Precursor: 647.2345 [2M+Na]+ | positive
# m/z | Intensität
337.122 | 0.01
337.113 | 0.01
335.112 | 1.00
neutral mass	312.1222
formula	C16H16N4O3
fragments	335.112 C16H16N4NaO3+
instrument	Bruker timsTOF Pro 2
collision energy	40 eV
ccs	248.3
